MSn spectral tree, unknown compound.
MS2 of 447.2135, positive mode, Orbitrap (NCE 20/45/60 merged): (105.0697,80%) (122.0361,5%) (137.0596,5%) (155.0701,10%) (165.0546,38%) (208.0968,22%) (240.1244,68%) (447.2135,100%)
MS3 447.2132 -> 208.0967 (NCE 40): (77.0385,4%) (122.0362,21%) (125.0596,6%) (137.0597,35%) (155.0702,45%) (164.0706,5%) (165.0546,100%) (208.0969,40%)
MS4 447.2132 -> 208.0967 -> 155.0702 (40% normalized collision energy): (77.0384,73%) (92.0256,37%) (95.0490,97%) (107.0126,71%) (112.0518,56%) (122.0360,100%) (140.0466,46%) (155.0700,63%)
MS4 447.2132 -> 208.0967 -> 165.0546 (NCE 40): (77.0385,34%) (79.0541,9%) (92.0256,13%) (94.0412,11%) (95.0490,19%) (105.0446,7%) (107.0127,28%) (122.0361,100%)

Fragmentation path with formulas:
C24H27N6O3+ -(C13H13N5)-> C11H14NO3+ -(C3H3N)-> C8H11O3+
C24H27N6O3+ -(C13H13N5)-> C11H14NO3+ -(C2H5N)-> C9H9O3+
Adduct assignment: [M+H]+
What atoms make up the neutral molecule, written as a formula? C24H26N6O3
Top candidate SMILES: COc1cc(OC)cc(C(=O)NCCn2ncc3c(NCCc4ccccc4)ncnc32)c1
